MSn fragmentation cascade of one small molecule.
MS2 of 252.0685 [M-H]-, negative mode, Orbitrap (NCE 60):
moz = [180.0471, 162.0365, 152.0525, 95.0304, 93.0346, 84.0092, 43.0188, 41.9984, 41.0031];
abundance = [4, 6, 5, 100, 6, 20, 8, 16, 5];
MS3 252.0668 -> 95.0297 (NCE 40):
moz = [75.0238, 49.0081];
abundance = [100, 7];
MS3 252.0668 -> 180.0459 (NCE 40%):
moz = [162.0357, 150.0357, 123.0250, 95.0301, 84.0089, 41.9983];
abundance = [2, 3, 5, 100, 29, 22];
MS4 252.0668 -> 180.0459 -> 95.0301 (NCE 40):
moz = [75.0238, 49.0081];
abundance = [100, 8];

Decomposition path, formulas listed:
C12H11FNO4- -(C6H7NO4)-> C6H4F-
C12H11FNO4- -(FH5O3)-> C12H6NO-
Question: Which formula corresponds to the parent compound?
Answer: C12H12FNO4
Question: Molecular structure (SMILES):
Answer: O=C(O)C1CC(O)CN1C(=O)c1ccc(F)cc1
